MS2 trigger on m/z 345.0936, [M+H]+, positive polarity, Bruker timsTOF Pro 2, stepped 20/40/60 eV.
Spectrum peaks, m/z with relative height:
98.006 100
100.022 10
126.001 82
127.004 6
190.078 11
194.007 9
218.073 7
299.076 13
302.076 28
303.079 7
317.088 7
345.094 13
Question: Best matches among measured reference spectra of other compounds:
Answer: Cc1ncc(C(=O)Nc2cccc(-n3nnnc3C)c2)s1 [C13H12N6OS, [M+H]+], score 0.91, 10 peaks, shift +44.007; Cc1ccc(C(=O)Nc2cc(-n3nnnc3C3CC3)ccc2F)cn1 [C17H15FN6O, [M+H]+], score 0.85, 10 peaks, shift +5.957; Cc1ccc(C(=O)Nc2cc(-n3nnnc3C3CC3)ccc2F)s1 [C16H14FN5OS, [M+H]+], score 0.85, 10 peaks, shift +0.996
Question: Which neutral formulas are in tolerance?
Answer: C15H13FN6OS (+2.2 ppm), C22H16O2S (-2.3 ppm), C11H18F6O3S (-5.1 ppm), C12H11F3N6O3 (+5.4 ppm); 99 CHNOPSFCl formulas within 10 ppm
Question: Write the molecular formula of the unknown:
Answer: C15H13FN6OS
Question: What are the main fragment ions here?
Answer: 126.001 C5H4NOS+, 100.022 C4H6NS+, 98.006 C4H4NS+
Question: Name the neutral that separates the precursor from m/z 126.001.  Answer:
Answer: C10H10FN5
Question: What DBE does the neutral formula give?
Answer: 12
Question: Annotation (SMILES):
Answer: Cc1ncc(C(=O)Nc2cc(-n3nnnc3C3CC3)ccc2F)s1
